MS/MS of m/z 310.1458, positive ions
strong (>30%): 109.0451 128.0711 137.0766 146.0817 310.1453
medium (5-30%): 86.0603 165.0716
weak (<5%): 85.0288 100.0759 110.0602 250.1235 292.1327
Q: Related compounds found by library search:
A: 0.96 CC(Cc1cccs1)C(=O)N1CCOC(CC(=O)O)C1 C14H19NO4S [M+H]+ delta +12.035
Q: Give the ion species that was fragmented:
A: [M+H]+
Q: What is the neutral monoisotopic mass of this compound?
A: 309.1376
Q: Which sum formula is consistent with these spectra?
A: C16H20FNO4
Q: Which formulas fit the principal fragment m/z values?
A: 165.0716 C10H10FO+; 146.0817 C6H12NO3+; 137.0766 C9H10F+; 128.0711 C6H10NO2+; 109.0451 C7H6F+
Q: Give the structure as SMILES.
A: CC(Cc1cccc(F)c1)C(=O)N1CCOC(CC(=O)O)C1
Q: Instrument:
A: Bruker timsTOF Pro 2
Q: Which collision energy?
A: 20 eV
Q: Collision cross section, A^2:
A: 165.9
